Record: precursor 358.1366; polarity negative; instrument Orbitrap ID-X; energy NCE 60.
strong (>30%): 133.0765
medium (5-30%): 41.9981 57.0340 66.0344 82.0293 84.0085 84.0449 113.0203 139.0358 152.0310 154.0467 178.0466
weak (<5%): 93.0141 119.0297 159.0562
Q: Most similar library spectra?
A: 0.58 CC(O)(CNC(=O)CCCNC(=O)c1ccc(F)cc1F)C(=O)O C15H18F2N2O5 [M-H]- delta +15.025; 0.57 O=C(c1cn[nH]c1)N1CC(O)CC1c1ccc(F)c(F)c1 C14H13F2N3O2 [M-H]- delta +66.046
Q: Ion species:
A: [M-H]-
Q: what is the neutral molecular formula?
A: C19H19F2N3O2
Q: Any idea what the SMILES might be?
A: O=C(Nc1ccc2c(n1)CCC2)N1CC(O)CC1c1ccc(F)c(F)c1
